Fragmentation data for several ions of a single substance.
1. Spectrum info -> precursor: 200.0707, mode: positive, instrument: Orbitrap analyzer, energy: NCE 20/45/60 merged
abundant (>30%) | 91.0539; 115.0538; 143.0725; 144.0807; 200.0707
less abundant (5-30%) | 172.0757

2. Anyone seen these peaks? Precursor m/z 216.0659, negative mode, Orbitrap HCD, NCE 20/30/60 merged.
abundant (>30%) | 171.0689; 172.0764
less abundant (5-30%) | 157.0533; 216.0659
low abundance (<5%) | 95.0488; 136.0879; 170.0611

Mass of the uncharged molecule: 217.0740 from 200.0707 as [M+H-H2O]+, 217.0732 from 216.0659 as [M-H]-.
{"formula": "C12H11NO3", "fragments": "from the [M+H-H2O]+ precursor, 172.0757 C11H10NO+; 144.0807 C10H10N+; 143.0725 C10H9N+", "smiles": "Cc1cc(C)c2[nH]cc(C(=O)O)c(=O)c2c1"}
